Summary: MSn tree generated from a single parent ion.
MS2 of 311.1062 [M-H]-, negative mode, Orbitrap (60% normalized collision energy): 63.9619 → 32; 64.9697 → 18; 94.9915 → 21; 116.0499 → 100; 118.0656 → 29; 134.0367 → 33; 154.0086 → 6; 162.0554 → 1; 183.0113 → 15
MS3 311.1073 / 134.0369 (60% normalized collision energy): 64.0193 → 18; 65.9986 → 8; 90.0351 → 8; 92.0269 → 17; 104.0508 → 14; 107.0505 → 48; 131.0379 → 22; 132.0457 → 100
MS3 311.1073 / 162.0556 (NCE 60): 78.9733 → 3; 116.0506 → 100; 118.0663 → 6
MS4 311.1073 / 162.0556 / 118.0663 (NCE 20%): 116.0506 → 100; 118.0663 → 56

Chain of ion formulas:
C14H19N2O4S-, minus C6H13N2O2S gives C8H6O2-
C14H19N2O4S-, minus C5H11NO2S gives C9H8NO2-, minus CO2 gives C8H8N-
Which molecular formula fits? C14H20N2O4S. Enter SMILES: O=C(O)c1cccc(CCNS(=O)(=O)N2CCCCC2)c1.
